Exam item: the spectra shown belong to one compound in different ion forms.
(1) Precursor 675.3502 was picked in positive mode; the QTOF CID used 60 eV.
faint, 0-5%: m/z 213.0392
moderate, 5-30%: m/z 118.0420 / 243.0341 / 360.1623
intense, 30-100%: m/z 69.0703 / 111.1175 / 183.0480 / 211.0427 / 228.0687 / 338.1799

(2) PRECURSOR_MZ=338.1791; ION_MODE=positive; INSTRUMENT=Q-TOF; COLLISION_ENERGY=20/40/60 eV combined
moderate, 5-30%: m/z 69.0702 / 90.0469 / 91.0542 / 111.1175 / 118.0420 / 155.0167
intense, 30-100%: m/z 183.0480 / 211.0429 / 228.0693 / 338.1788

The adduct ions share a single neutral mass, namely 337.1715 from 675.3502 as [2M+H]+, 337.1718 from 338.1791 as [M+H]+.
- Which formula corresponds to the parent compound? C18H27NO3S
- Key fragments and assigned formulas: from the [2M+H]+ precursor, 338.1799 C18H28NO3S+, 228.0687 C10H14NO3S+, 211.0427 C10H11O3S+, 183.0480 C9H11O2S+, 111.1175 C8H15+
- Name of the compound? N-(3,5-dimethylcyclohexyl)-2-[3-(ethanesulfonyl)phenyl]acetamide
- Deduced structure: CCS(=O)(=O)c1cccc(CC(=O)NC2CC(C)CC(C)C2)c1
